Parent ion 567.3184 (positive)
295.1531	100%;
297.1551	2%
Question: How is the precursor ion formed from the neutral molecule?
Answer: [2M+Na]+
Question: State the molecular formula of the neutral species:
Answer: C15H20N4O
Question: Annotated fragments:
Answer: 295.1531 C15H20N4NaO+
Question: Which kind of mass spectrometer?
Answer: Bruker timsTOF Pro 2
Question: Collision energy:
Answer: 40 eV
Question: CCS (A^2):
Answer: 247.1
